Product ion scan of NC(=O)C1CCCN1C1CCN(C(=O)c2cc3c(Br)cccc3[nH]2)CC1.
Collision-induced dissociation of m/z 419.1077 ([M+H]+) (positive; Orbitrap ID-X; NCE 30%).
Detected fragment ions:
70.065=0.09 110.060=0.17 110.096=1.00 115.086=0.10 198.160=0.11 207.976=0.71 221.955=0.19 374.086=0.13
